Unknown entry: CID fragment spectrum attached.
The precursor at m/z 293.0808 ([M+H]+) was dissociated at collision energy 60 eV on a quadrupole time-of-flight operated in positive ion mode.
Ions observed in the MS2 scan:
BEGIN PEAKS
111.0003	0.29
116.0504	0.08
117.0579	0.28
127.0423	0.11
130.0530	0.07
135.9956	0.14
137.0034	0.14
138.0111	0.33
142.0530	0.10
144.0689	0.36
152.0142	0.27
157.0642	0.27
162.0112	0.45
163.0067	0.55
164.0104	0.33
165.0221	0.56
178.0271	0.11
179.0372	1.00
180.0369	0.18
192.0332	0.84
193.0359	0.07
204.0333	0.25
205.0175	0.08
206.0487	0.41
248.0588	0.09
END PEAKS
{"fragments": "192.0332 C9H7ClN3+, 165.0221 C8H6ClN2+, 163.0067 C8H4ClN2+", "formula": "C13H13ClN4O2", "groups": "amide; aniline nitrogen; benzene ring; morpholine; pyrimidine; aryl chloride", "smiles": "NC(=O)C1CN(c2ncnc3cc(Cl)ccc23)CCO1"}
